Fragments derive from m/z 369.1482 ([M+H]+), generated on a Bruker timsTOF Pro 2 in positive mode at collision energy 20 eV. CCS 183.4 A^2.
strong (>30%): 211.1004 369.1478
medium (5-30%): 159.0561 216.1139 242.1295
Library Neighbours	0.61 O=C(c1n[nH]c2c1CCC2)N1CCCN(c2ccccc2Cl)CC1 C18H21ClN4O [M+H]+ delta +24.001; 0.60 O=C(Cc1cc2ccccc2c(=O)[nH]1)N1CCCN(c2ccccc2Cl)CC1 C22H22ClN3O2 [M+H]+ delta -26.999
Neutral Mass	368.1404
Candidate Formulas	C11H23F3N2O8 (+0.7 ppm), C20H21ClN4O (+1.5 ppm), C17H27ClF2O2S (+5.7 ppm), C10H24F3N4O5P (-7.4 ppm); 99 CHNOPSFCl formulas within 10 ppm
Formula	C20H21ClN4O
Groups	amide, aniline nitrogen, benzene ring, pyrazole, aryl chloride
Smiles	O=C(Cc1n[nH]c2ccccc12)N1CCCN(c2ccccc2Cl)CC1
